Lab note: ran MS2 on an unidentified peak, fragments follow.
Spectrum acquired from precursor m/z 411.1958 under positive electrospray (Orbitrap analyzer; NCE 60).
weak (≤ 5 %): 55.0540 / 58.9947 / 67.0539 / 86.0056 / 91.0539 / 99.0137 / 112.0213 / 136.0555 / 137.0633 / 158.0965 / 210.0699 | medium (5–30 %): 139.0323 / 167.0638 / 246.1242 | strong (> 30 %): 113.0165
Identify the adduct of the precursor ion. [M+H]+
Neutral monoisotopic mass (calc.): 410.1889
Give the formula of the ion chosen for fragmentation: C21H27N6OS+
Product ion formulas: 167.0638 C8H11N2S+; 139.0323 C6H7N2S+; 113.0165 C4H5N2S+
What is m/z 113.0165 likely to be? C4H5N2S+
Neutral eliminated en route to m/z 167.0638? C13H16N4O
Which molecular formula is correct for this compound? C21H26N6OS
RDB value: 12
Functional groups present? amide; benzene ring; piperidine; thiazole
Predicted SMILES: Cc1nc(C(=O)NC2CCN(c3nccs3)CC2)nn1-c1ccccc1C(C)C
